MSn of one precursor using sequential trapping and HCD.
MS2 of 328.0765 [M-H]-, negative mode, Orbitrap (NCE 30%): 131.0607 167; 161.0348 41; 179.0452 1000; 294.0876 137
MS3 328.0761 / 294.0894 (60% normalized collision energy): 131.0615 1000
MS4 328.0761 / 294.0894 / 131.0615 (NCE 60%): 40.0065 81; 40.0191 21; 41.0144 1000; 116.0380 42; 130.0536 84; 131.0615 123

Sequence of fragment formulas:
C16H14N3O3S-, minus H2S gives C16H12N3O3-
formula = C16H15N3O3S
smiles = Cc1cccc(NC(=S)NNC(=O)c2ccc3c(c2)OCO3)c1
